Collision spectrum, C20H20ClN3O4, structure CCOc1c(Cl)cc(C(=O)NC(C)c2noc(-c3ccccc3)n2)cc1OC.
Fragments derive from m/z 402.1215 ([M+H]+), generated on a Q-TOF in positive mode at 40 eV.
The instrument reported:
157.006 8
185.001 100
213.032 11
CCS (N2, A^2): 199.6
